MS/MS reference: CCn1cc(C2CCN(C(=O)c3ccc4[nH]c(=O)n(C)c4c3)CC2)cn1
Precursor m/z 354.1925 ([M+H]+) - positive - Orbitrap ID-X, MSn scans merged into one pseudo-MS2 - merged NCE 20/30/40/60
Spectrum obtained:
ms2 <- data.frame(mz = c(175.0502, 119.0604, 65.0385, 92.0494, 147.0553, 165.0658, 51.0230, 179.1179, 78.0338, 180.1496, 109.0759, 63.0229),
  I = c(1.00, 0.63, 0.47, 0.46, 0.43, 0.24, 0.11, 0.09, 0.07, 0.06, 0.06, 0.05))
